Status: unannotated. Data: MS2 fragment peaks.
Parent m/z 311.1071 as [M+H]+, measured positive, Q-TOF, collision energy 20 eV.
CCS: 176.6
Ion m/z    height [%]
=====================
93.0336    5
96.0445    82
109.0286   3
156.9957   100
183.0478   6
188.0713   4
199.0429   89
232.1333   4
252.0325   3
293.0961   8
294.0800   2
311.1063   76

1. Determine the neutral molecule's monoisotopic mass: 310.0987
2. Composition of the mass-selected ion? C14H19N2O4S+
3. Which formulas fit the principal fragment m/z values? 293.0961 C14H17N2O3S+, 252.0325 C11H10NO4S+, 199.0429 C9H11O3S+, 183.0478 C9H11O2S+, 156.9957 C6H5O3S+, 96.0445 C5H6NO+, 93.0336 C6H5O+
4. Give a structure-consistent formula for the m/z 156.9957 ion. C6H5O3S+
5. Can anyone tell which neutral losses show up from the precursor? H2O (water) to 293.0961
6. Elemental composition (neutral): C14H18N2O4S
7. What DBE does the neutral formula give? 7
8. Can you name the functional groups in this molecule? sulfonamide, benzene ring
9. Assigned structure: Cc1cnc(CNS(=O)(=O)c2ccc(OC(C)C)cc2)o1
10. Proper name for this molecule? N-[(5-methyl-1,3-oxazol-2-yl)methyl]-4-(propan-2-yloxy)benzene-1-sulfonamide
